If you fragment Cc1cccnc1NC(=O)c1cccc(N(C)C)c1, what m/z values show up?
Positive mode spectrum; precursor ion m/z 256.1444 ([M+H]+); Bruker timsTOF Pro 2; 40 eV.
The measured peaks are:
77.0386:11 79.0545:14 80.0489:2 91.0545:10 92.0498:25 93.0702:6 103.0548:4 104.0497:4 105.0576:17 118.0658:5 120.0812:100 148.0764:25 222.1021:3 238.1341:4
CCS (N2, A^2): 160.8
